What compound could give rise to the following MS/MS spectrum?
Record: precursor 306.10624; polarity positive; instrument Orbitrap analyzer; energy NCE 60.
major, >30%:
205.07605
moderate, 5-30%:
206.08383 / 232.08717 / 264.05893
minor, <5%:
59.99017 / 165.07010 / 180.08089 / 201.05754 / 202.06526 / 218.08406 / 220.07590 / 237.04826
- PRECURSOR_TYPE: [M+H]+
- MolecularFormula: C18H15N3S
- Structure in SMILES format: CCCSc1nnc2c3ccccc3c3ccccc3c2n1
